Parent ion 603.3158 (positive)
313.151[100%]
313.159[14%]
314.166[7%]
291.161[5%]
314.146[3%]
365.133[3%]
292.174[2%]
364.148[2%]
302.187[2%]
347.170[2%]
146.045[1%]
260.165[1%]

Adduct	[2M+Na]+
Neutral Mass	290.1630
Formula	C16H22N2O3
Groups	urea; benzene ring
Smiles	CC(NC(=O)NC1CCOc2ccccc21)C1CCCO1
Instrument	Bruker timsTOF Pro 2
Collision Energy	20 eV
Ccs	239.0
